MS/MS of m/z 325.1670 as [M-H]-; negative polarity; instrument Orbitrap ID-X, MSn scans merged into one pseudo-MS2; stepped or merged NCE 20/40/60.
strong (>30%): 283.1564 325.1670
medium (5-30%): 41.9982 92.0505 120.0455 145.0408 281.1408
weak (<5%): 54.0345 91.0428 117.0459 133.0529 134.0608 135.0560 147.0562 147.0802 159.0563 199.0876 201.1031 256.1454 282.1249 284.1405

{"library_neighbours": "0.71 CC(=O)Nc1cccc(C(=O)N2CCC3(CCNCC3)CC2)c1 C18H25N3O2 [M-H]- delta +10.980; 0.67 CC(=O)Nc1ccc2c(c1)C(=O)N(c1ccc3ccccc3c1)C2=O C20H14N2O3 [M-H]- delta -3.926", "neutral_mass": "326.1743", "candidate_formulas": "C18H22N4O2 (0.0 ppm), C14H27FO7 (+0.6 ppm), C13H25F3N4S (-2.8 ppm); 17 CHNOPSFCl formulas within 5 ppm", "formula": "C18H22N4O2", "diagnostic_ions": "41.9982 = cyanate", "smiles": "CC(=O)Nc1ccc(C(=O)N2CCCC(c3cnn(C)c3)C2)cc1"}
